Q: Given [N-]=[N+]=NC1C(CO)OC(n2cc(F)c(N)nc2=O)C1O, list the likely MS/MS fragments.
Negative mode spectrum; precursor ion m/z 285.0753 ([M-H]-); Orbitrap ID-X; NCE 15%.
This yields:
- > 30 %: 41.998 42.009 119.025 128.026 139.031 179.046 199.052 242.068 285.075
- 5–30 %: 107.025 121.040 133.041 149.035 152.035 161.035 181.042
